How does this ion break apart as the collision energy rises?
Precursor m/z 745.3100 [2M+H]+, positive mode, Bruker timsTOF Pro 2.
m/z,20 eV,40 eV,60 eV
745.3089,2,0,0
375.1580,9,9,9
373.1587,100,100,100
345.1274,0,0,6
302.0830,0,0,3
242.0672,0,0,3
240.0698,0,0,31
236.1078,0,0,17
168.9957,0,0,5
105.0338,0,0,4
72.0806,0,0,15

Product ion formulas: 240.0698 C11H14NO3S+, 236.1078 C16H14NO+, 72.0806 C4H10N+
Best-fit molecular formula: C20H24N2O3S
Assigned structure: CCN(CC)S(=O)(=O)c1cccc(C(=O)N2CCc3ccccc3C2)c1
